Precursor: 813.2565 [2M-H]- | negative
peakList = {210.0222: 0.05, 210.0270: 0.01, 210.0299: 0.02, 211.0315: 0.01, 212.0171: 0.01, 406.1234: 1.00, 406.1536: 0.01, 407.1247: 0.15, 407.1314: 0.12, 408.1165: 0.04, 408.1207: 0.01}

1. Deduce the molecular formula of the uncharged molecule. C22H21N3O3S
2. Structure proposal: Cc1ccc(Nc2ccccc2NS(=O)(=O)c2ccc3c(c2)CCC(=O)N3)cc1
3. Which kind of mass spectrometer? Bruker timsTOF Pro 2
4. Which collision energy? 40 eV
5. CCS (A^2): 273.3
